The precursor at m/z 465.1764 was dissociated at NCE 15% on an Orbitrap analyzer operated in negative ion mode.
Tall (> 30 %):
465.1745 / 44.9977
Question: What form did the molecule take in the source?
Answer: [M+HCOO]-
Question: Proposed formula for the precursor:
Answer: C23H29O10-
Question: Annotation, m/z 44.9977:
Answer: CHO2-
Question: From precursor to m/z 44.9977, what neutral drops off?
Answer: C22H28O8
Question: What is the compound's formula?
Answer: C22H28O8
Question: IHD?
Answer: 9
Question: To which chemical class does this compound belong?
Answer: Gamma butyrolactones
Question: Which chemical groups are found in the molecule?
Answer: ester, lactone, alcohol, furan, epoxide
Question: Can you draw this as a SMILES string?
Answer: CC(=O)OCC12C(O)CC(C)C3(CC(c4ccoc4)OC3=O)C1CC(O)CC21CO1
Question: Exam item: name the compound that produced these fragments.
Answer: Teumarin
Question: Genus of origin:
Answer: Teucrium
